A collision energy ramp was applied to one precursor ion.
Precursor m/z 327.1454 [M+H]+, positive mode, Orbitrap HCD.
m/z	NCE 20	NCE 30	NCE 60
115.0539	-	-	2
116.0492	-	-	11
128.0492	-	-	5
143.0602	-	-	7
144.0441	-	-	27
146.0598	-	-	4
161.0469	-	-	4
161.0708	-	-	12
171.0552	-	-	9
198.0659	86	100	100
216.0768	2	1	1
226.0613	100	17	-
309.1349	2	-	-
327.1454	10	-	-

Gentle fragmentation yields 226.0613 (C12H8N3O2+) as the main ion, while stronger fragmentation makes 198.0659 (C11H8N3O+) the main ion.
Q: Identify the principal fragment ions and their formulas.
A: 226.0613 C12H8N3O2+; 198.0659 C11H8N3O+; 116.0492 C8H6N+
Q: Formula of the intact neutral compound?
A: C17H18N4O3
Q: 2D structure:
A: O=C(Cn1c(-c2nnco2)cc2ccccc21)NCC1CCCO1
